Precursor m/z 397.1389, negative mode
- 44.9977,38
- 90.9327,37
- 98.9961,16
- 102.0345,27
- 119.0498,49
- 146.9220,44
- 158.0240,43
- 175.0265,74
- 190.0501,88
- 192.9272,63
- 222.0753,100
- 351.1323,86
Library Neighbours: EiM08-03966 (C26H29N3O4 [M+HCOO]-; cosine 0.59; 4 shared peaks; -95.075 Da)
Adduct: [M+HCOO]-
Candidate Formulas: C14H29N2O2PS2 (-0.3 ppm), C21H21FN2S (-0.7 ppm), C9H21F4N6O2P (+2.1 ppm), C20H20N2O4 (-4.6 ppm); 40 CHNOPSFCl formulas within 5 ppm
Formula: C20H20N2O4
Smiles: COC(=O)C(Cc1c[nH]c2ccccc12)NC(=O)c1ccccc1OC
Instrument: Orbitrap ID-X, MSn scans merged into one pseudo-MS2
Collision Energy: NCE 15/20/40/60 merged
